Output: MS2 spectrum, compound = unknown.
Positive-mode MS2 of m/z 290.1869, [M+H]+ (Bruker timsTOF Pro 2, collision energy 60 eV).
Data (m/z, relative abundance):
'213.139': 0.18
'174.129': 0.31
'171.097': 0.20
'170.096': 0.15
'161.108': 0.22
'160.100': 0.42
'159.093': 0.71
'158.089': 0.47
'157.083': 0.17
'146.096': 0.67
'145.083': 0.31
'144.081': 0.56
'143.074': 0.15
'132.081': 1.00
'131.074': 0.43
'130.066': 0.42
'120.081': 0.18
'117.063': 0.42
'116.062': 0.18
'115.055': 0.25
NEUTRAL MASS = 289.1790
PRECURSOR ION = C16H24N3O2+
FRAGMENTS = 159.093 C10H11N2+; 146.096 C10H12N+; 144.081 C10H10N+; 132.081 C9H10N+; 131.074 C9H9N+
FORMULA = C16H23N3O2
RDBE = 7
GROUPS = amide, tertiary amine, aniline nitrogen, benzene ring
SMILES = CC1(CNc2ccc3c(c2)CN(CC(N)=O)CC3)COC1
